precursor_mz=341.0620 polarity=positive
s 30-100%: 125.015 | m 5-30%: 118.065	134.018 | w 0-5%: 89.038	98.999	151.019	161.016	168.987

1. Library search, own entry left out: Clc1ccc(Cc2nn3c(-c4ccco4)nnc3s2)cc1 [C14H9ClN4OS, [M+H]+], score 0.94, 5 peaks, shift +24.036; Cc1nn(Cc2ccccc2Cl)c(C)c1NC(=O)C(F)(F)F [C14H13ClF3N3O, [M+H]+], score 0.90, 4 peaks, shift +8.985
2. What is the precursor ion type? [M+H]+
3. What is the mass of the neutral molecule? 340.0549
4. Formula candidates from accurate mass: C10H12F3N4O4P (-0.3 ppm), C12H18FO6PS (+0.4 ppm), C17H13ClN4S (-0.7 ppm), C13H12N2O9 (+1.3 ppm), C8H19Cl2FN4O3S (+2.4 ppm); 59 CHNOPSFCl formulas within 5 ppm
5. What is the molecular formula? C17H13ClN4S
6. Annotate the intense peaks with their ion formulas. 125.015 C7H6Cl+, 89.038 C7H5+
7. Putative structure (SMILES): Cc1ccc(-c2nnc3sc(Cc4cccc(Cl)c4)nn23)cc1
8. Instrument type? Orbitrap ID-X
9. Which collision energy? NCE 60%
